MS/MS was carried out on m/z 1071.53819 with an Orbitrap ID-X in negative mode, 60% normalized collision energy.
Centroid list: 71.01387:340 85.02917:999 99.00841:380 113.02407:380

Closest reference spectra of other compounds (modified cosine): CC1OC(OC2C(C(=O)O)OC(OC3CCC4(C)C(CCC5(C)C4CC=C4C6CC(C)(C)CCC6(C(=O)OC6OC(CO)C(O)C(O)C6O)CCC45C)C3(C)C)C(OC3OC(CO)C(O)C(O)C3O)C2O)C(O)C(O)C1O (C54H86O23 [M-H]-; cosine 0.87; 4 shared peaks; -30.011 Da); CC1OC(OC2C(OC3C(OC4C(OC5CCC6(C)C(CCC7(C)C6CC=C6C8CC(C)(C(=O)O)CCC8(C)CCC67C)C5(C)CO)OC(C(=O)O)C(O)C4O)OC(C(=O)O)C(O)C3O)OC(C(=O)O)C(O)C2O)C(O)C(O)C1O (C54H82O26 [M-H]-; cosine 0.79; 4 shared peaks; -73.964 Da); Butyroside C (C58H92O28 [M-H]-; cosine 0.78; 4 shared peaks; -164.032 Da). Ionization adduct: [M-H]-. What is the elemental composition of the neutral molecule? C53H84O22. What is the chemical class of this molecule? Lipids and lipid-like molecules > Prenol lipids > Terpene glycosides. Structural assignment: CC1OC(OC2C(O)COC(OC3C(OC4CCC5(C)C(CCC6(C)C5CC=C5C7CC(C)(C)CCC7(C(=O)OC7OC(CO)C(O)C(O)C7O)CCC56C)C4(C)C)OC(C(=O)O)C(O)C3O)C2O)C(O)C(O)C1O.
